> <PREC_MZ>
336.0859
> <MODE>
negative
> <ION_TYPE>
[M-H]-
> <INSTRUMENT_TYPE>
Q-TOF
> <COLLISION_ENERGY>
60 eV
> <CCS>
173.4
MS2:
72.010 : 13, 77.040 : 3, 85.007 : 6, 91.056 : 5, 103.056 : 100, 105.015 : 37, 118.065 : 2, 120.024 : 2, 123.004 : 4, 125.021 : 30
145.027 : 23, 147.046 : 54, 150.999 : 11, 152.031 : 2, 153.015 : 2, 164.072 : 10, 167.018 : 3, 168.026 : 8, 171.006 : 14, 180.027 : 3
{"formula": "C17H14F3NO3", "smiles": "O=C(Cc1cc(F)c(F)cc1F)NC(Cc1ccccc1)C(=O)O", "name": "(2R)-3-phenyl-2-[2-(2,4,5-trifluorophenyl)acetamido]propanoic acid"}
